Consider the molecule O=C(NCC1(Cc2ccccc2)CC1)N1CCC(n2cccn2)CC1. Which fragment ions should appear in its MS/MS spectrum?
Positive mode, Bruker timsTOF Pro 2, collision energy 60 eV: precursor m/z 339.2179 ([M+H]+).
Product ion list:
91.0546, 999 "C7H7+"
69.0449, 715 "C3H5N2+"
117.0701, 435 "C9H9+"
67.0545, 412 "C5H7+"
81.0449, 355 "C4H5N2+"
105.0699, 321 "C8H9+"
115.0546, 307 "C9H7+"
84.0811, 262 "C5H10N+"
130.0778, 245 "C10H10+"
128.0627, 165 "C10H8+"
129.0697, 148 "C10H9+"
178.0976, 142 "C9H12N3O+"
65.0387, 128 "C5H5+"
145.1017, 119 "C11H13+"
143.0855, 91 "C11H11+"
103.0541, 79 "C8H7+"
Ion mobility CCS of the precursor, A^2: 178.2
